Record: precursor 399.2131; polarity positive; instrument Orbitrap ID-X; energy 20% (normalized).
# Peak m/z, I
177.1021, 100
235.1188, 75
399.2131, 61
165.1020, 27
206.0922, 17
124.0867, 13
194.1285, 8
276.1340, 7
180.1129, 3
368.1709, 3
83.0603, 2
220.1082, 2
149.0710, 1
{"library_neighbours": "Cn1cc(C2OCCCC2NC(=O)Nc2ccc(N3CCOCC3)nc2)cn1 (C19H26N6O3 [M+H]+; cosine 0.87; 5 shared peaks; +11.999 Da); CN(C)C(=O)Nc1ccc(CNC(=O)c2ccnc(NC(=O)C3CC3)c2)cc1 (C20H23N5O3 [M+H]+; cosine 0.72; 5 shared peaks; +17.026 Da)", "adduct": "[M+H]+", "formula": "C20H26N6O3", "fragments": "276.1340 C14H18N3O3+, 235.1188 C11H15N4O2+, 206.0922 C10H12N3O2+, 194.1285 C10H16N3O+, 180.1129 C9H14N3O+, 177.1021 C10H13N2O+, 165.1020 C9H13N2O+, 124.0867 C6H10N3+", "smiles": "CN1C(=O)CC(C(=O)NCc2cccnc2N2CCOCC2)C1c1nccn1C"}
